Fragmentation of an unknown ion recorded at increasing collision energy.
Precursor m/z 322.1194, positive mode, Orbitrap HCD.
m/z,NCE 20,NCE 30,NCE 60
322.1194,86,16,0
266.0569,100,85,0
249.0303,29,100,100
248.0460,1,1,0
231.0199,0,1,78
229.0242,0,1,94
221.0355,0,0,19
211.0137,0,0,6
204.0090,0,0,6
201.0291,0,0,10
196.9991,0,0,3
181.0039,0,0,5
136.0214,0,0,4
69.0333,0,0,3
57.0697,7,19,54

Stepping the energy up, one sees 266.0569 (C9H11F3N3OS+) lose its lead to 249.0303 (C9H8F3N2OS+).
- Which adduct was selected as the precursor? [M+H]+
- Interpreted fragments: 266.0569 C9H11F3N3OS+; 249.0303 C9H8F3N2OS+; 231.0199 C9H6F3N2S+; 229.0242 C9H7F2N2OS+; 221.0355 C8H8F3N2S+; 201.0291 C8H7F2N2S+; 57.0697 C4H9+
- Proposed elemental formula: C13H18F3N3OS
- Assigned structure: CC(C)(C)NC(=O)C1CCN(c2nc(C(F)(F)F)cs2)C1
